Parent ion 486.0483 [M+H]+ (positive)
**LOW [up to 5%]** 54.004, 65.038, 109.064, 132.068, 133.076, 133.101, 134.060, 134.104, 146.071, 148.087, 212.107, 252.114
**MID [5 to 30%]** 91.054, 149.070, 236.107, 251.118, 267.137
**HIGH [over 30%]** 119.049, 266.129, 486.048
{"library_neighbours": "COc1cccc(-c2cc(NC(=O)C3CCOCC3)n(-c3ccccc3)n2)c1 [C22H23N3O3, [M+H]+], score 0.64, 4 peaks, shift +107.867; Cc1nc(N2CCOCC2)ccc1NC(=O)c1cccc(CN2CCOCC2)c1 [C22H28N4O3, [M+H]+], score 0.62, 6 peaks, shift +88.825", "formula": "C22H20BrN3O3S", "precursor_ion": "C22H21BrN3O3S+", "smiles": "C(=O)(Nc1ccc(C(C)=NNS(=O)(=O)c2ccc(Br)cc2)cc1)c1ccccc1C", "instrument": "Orbitrap ID-X", "collision_energy": "stepped or merged NCE 20/30/60"}
